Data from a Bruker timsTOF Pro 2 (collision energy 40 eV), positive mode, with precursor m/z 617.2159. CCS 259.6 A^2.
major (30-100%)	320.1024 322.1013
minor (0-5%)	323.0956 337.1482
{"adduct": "[2M+Na]+", "formula": "C15H20ClNO3", "fragments": "320.1024 C15H20ClNNaO3+"}
